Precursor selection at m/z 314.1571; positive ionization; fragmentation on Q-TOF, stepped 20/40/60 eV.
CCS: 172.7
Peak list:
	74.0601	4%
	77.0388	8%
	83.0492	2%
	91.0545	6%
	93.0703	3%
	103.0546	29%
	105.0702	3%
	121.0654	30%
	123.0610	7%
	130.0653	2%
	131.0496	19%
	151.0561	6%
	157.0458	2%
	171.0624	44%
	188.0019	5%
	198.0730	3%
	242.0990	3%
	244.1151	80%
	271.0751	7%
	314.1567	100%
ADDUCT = [M+H]+
NEUTRAL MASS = 313.1489
PRECURSOR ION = C16H22F2NO3+
FRAGMENTS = 244.1151 C12H16F2NO2+, 171.0624 C9H9F2O+, 131.0496 C9H7O+, 103.0546 C8H7+, 77.0388 C6H5+
DIAGNOSTIC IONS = 91.0545 = benzyl/tropylium, 77.0388 = phenyl
FORMULA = C16H21F2NO3
RDBE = 6
GROUPS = tertiary amine, benzene ring, morpholine
SMILES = O1CCN(CC2CCOC2)CC1c1cccc(OC(F)F)c1
